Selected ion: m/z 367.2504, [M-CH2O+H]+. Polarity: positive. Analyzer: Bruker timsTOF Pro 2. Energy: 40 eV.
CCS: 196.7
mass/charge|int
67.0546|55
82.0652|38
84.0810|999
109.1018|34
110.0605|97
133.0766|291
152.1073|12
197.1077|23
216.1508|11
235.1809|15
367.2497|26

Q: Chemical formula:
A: C23H32N4O2
Q: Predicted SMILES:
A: O=C(CCc1nc(-c2ccccc2)no1)NCC1(N2CCCCC2)CCCCC1
